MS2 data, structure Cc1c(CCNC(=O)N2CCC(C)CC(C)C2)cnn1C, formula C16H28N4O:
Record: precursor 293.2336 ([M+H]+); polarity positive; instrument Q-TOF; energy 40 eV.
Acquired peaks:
Ion m/z & Int. % & label \\
69.070 & 71 & C5H9+ \\
98.098 & 37 & C6H12N+ \\
112.077 & 48 & C6H10NO+ \\
123.093 & 100 & C7H11N2+ \\
126.129 & 33 & C8H16N+ \\
128.144 & 32 & C8H18N+ \\
154.124 & 58 & C9H16NO+ \\
166.098 & 29 & C8H12N3O+ \\
